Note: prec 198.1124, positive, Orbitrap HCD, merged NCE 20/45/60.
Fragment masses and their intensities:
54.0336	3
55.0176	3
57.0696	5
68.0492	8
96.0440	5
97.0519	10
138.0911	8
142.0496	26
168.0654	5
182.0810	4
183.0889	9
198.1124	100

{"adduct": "[M+H]+", "neutral_losses": "CH3 (a methyl radical) to 183.0889; C4H8 (butene) to 142.0496; C2H4O2 (acetic acid) to 138.0911", "diagnostic_ions": "57.0696 = butyl cation", "formula": "C10H15NO3", "rdbe": "4", "groups": "carboxylic acid", "smiles": "Cc1nc(C(C)(C)C)oc1CC(=O)O", "name": "2-(2-tert-butyl-4-methyl-1,3-oxazol-5-yl)acetic acid"}
